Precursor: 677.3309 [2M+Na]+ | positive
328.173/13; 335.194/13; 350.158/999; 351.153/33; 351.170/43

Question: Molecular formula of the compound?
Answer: C17H21N5O2
Question: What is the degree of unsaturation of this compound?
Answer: 10
Question: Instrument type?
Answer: Bruker timsTOF Pro 2
Question: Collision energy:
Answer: stepped 20/40/60 eV
Question: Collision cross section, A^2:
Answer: 245.9
